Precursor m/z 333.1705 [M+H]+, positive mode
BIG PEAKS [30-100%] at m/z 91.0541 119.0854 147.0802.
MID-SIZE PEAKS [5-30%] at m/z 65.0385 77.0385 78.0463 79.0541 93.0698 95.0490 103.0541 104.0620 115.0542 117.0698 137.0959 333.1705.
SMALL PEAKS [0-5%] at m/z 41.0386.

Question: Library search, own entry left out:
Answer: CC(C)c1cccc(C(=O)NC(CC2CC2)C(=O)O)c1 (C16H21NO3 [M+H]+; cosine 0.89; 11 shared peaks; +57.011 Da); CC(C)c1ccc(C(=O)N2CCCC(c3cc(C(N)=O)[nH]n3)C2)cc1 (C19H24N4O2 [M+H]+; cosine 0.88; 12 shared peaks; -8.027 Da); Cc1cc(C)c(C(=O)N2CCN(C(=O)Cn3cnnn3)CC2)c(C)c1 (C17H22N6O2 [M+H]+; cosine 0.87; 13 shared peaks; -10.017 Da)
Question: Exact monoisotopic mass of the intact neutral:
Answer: 332.1637
Question: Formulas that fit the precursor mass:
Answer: C20H28S2 (-0.1 ppm), C20H20N4O (-1.5 ppm), C10H26FN4O5P (+2.2 ppm), C13H17FN10 (+3.2 ppm), C13H26F2O7 (-4.3 ppm); 21 CHNOPSFCl formulas within 5 ppm
Question: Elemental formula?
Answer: C20H20N4O
Question: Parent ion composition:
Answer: C20H21N4O+
Question: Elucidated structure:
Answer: Cc1cc(C)c(C(=O)NCc2nccnc2-c2cccnc2)c(C)c1
Question: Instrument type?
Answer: Orbitrap ID-X, MSn scans merged into one pseudo-MS2
Question: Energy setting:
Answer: NCE 15/20/40/60 merged
